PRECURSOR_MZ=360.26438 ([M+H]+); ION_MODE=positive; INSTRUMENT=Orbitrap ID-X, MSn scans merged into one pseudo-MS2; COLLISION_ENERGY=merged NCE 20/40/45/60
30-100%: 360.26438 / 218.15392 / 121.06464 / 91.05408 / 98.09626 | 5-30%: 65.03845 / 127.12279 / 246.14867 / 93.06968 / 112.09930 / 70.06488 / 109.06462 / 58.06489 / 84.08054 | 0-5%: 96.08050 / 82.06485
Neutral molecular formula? C21H33N3O2. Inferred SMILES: Cc1ccccc1OCC(=O)N1CCC(CN2CCN(C)CC2C)CC1.
